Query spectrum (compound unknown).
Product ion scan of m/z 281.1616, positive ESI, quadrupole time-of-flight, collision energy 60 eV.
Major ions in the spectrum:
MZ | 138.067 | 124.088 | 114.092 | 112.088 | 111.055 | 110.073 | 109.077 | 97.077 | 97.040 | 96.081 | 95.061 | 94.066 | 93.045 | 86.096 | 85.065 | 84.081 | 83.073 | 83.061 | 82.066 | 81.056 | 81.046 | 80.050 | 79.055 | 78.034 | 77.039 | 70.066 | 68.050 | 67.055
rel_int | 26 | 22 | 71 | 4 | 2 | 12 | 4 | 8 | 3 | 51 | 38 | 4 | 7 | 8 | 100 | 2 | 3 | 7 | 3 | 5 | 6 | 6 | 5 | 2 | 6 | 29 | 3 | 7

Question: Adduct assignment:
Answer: [M+H]+
Question: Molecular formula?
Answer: C13H20N4O3
Question: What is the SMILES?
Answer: Cc1c(NC(=O)CN2CCCCC(O)C2=O)cnn1C
